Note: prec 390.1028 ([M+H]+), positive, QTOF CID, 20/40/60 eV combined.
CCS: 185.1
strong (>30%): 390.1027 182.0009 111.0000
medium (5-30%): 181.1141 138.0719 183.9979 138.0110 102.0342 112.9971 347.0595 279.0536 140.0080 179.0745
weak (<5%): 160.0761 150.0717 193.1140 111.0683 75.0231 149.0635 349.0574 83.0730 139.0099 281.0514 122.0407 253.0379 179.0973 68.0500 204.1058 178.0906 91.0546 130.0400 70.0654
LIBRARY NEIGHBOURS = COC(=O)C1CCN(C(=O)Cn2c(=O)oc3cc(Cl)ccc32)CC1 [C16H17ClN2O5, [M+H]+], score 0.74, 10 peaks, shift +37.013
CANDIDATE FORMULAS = C15H19NO11 (-0.7 ppm), C10H19ClF2N7O3P (+3.0 ppm), C19H17ClFN3O3 (+3.3 ppm), C20H12FN5O3 (+8.0 ppm), C12H23NO11S (-9.4 ppm); 150 CHNOPSFCl formulas within 10 ppm
FORMULA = C19H17ClFN3O3
FRAGMENTS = 347.0595 C17H13ClFN2O3+; 279.0536 C13H12ClN2O3+; 182.0009 C8H5ClNO2+; 181.1141 C10H14FN2+; 150.0717 C9H9FN+; 138.0719 C8H9FN+; 138.0110 C7H5ClN+; 102.0342 C7H4N+
RDBE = 12
SMILES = O=C(Cn1c(=O)oc2cc(Cl)ccc21)N1CCN(c2ccccc2F)CC1
